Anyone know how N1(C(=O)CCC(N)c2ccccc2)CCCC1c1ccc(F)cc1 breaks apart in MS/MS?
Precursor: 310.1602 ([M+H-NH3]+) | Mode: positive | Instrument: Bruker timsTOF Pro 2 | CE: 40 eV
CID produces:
# high (30-100%)
109.045 [C7H6F+]; 117.070 [C9H9+]; 149.077 [C10H10F+]
# mid (5-30%)
91.054 [C7H7+]; 115.054 [C9H7+]; 129.070 [C10H9+]; 134.053 [C9H7F+]; 147.061 [C10H8F+]
# low (0-5%)
127.054 [C10H7+]; 166.102 [C10H13FN+]
Ion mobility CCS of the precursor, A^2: 173.5
